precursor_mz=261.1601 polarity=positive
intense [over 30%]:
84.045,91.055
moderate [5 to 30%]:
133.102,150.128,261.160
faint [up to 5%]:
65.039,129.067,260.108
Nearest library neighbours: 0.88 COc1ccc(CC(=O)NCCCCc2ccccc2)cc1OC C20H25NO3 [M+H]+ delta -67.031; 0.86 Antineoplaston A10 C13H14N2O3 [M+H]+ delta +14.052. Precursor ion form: [M+H]+. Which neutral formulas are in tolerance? C8H20N8S (-1.3 ppm), C15H20N2O2 (+1.3 ppm), C10H21ClN6 (+4.6 ppm), C13H25O3P (-5.0 ppm), C8H17FN8O (+7.3 ppm); 8 CHNOPSFCl formulas within 10 ppm. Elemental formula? C15H20N2O2. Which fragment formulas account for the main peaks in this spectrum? 150.128 C10H16N+; 133.102 C10H13+; 129.067 C5H9N2O2+; 91.055 C7H7+; 84.045 C4H6NO+. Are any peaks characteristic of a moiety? 91.055 = benzyl/tropylium. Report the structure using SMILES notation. C1(C(=O)NCC(CC)c2ccccc2)CCC(=O)N1. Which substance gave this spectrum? 5-oxo-N-(2-phenylbutyl)pyrrolidine-2-carboxamide. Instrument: Bruker timsTOF Pro 2. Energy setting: stepped 20/40/60 eV. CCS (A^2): 160.5.
